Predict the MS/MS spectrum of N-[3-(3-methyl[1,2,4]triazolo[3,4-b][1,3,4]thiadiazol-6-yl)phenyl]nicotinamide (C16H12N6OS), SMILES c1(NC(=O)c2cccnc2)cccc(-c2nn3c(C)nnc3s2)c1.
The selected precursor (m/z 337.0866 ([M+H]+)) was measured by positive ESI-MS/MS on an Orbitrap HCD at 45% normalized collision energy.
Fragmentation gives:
+++ over 30%: 106.0286 [C6H4NO+]
++ 5 to 30%: 78.0337 [C5H4N+], 99.0010, 158.0347, 233.0492, 237.0772, 241.0430, 337.0864 [C16H13N6OS+]
